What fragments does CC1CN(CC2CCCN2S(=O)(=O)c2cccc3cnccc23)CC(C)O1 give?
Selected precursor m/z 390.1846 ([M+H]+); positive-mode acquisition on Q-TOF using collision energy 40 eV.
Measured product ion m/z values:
(128.0501, 100)(C9H6N+) (192.0121, 88)(C9H6NO2S+) (221.0389, 44) (275.0855, 31)(C14H15N2O2S+) (390.1848, 21)(C20H28N3O3S+) (144.0451, 20) (128.1076, 16)(C7H14NO+) (156.0565, 14) (129.1147, 8)(C7H15NO+) (82.0654, 6)(C5H8N+)
(84.0812, 6)(C5H10N+) (154.1231, 5)(C9H16NO+) (194.0086, 5) (83.0729, 5)(C5H9N+) (70.0654, 4)(C4H8N+) (146.0604, 4) (85.0884, 4)(C5H11N+) (160.0216, 3) (223.0350, 3) (194.0261, 2)(C9H8NO2S+)
CCS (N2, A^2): 189.1
